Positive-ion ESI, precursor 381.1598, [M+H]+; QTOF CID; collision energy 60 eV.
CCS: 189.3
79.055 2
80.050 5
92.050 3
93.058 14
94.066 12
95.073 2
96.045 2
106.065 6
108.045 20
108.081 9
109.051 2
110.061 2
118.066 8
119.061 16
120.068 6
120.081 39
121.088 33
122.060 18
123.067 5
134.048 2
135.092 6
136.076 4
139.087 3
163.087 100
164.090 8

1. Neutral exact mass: 380.1518
2. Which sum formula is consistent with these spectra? C17H24N4O4S
3. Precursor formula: C17H25N4O4S+
4. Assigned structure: CCc1cnccc1CNC(=O)N1CC2(C1)C(C(=O)NC)CCS2(=O)=O
5. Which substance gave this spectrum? N2-[(3-ethylpyridin-4-yl)methyl]-N8-methyl-5,5-dioxo-5lambda6-thia-2-azaspiro[3.4]octane-2,8-dicarboxamide
